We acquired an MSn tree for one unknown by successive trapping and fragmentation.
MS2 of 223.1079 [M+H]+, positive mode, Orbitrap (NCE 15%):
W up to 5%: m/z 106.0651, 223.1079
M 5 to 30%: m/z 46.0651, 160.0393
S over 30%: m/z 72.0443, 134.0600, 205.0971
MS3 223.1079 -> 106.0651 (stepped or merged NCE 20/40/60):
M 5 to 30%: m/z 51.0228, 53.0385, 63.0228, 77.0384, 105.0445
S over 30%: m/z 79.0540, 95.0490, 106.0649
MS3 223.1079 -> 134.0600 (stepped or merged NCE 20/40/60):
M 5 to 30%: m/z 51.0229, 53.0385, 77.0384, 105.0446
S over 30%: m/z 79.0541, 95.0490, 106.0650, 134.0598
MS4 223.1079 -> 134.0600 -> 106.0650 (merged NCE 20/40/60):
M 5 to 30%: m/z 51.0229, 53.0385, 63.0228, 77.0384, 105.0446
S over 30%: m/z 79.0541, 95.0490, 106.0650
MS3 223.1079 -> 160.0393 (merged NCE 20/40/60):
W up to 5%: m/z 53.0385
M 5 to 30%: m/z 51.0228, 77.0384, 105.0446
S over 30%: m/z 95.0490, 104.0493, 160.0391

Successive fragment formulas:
C11H15N2O3+ -(C4H7NO3)-> C7H8N+
C11H15N2O3+ -(C3H7NO2)-> C8H8NO+ -(CO)-> C7H8N+
C11H15N2O3+ -(C2H9NO)-> C9H6NO2+
formula	C11H14N2O3
smiles	Cc1ccc(NC(=O)N(C)C)c(C(=O)O)c1
name	2-[(dimethylcarbamoyl)amino]-5-methylbenzoic acid
